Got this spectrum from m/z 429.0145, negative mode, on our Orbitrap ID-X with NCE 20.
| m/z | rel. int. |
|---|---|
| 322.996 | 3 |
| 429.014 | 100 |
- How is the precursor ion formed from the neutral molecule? [M-H]-
- Give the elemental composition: C17H14Cl2F2N4OS
- Structure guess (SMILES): CC(C)C(=O)Nc1ncc(-c2cc(C(F)F)nn2-c2c(Cl)cccc2Cl)s1
- Putative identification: BMS-5
